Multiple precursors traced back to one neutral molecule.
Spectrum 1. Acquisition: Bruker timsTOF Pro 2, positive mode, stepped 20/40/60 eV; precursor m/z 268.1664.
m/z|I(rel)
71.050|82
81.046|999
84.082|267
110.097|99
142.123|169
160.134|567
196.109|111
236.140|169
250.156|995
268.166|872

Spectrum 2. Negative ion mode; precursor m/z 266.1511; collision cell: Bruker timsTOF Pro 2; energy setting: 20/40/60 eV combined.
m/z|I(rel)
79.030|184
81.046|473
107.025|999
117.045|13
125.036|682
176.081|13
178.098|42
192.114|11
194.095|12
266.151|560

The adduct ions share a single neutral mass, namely 267.1591 from 268.1664 as [M+H]+; 267.1584 from 266.1511 as [M-H]-.
1. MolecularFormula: C13H21N3O3
2. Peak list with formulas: from the [M+H]+ precursor, 250.156 C13H20N3O2+, 160.134 C8H18NO2+, 142.123 C8H16NO+, 84.082 C5H10N+, 81.046 C4H5N2+
3. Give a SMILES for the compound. COCC1CN(C(=O)Cc2ccn[nH]2)CC(C)(C)O1
